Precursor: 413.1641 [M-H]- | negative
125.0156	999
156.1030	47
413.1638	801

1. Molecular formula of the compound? C23H27ClN2O3
2. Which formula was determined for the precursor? C23H26ClN2O3-
3. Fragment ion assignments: 156.1030 C8H14NO2-, 125.0156 C7H6Cl-
4. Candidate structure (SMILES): O=C(NC(Cc1ccccc1Cl)c1ccccc1)N1CCOC2(CCOCC2)C1
5. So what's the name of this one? N-[2-(2-chlorophenyl)-1-phenylethyl]-1,9-dioxa-4-azaspiro[5.5]undecane-4-carboxamide
6. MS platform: Bruker timsTOF Pro 2
7. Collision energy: 20 eV
8. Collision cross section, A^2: 200.8
